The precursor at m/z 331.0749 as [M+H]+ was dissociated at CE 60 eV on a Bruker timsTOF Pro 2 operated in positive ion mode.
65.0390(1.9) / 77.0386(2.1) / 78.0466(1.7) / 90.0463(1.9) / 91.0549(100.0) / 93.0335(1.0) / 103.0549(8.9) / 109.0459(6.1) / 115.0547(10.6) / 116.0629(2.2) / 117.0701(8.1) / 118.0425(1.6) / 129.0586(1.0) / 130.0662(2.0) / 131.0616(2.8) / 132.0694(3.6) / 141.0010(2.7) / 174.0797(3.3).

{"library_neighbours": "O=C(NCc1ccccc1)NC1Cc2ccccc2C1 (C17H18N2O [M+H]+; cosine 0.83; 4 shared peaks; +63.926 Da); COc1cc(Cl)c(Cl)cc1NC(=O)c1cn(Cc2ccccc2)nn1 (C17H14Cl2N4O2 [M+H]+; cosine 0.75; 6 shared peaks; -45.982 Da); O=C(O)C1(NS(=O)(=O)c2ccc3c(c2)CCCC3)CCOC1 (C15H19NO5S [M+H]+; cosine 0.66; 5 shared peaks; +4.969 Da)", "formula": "C16H14N2O4S", "fragments": "174.0797 C10H10N2O+, 132.0694 C8H8N2+, 91.0549 C7H7+", "diagnostic_ions": "91.0549 = benzyl/tropylium, 77.0386 = phenyl", "smiles": "c1cc(S(=O)(=O)Cc2nnc(Cc3ccccc3)o2)ccc1O"}
